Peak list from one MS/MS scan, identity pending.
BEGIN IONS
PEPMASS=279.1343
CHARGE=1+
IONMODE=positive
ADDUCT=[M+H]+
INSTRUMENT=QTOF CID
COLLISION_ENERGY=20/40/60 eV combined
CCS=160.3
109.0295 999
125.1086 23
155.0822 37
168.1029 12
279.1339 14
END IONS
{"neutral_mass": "278.1267", "precursor_ion": "C14H19N2O4+", "fragments": "155.0822 C7H11N2O2+; 109.0295 C6H5O2+", "formula": "C14H18N2O4", "smiles": "CCCN(C(=O)c1ccc(C)o1)C1CC(=O)N(C)C1=O", "name": "5-methyl-N-(1-methyl-2,5-dioxopyrrolidin-3-yl)-N-propylfuran-2-carboxamide"}
